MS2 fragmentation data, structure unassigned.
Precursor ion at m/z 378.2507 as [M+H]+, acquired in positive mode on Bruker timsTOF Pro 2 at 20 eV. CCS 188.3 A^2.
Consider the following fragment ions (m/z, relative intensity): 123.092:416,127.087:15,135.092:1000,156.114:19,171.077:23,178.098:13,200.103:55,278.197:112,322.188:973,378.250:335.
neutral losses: C4H8 (butene) to 322.188; C5H8O2 (a Boc group, as isobutene + CO2) to 278.197
formula: C19H31N5O3
smiles: CN(C)c1ccc(CNC(=O)N2CCCC(NC(=O)OC(C)(C)C)C2)cn1
